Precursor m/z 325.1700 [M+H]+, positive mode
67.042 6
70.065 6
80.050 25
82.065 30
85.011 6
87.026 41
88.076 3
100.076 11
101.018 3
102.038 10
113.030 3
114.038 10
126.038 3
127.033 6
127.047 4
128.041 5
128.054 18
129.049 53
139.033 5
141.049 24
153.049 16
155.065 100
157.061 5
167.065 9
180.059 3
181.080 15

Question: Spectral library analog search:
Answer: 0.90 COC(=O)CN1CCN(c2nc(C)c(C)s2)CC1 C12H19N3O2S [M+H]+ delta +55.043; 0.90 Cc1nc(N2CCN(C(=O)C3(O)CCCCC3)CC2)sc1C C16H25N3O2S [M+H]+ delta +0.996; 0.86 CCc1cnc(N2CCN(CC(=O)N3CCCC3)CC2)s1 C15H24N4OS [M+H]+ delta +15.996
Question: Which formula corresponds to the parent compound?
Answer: C15H24N4O2S
Question: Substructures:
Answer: amide; tertiary amine; piperazine; morpholine; thiazole
Question: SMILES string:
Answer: O1CCN(C(=O)CN2CCN(c3nc(C)c(C)s3)CC2)CC1
Question: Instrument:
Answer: Bruker timsTOF Pro 2
Question: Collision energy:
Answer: 60 eV
Question: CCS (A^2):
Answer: 178.3
